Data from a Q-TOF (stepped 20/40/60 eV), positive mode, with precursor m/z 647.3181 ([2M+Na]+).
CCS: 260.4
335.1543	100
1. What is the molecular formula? C16H22F2N2O2
